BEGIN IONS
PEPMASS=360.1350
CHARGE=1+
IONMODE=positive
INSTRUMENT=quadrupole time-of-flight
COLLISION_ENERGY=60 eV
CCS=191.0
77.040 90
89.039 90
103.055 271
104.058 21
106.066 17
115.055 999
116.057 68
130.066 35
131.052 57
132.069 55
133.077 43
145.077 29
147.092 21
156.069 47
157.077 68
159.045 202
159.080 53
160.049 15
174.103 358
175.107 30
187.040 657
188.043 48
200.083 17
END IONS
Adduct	[M+H]+
Neutral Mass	359.1270
Formula	C21H17N3O3
Fragments	187.040 C11H7O3+; 174.103 C10H12N3+; 115.055 C9H7+
Diagnostic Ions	77.040 = phenyl
Smiles	Cc1ccc(-c2ncc[nH]2)cc1NC(=O)c1c(C)c2ccccc2oc1=O
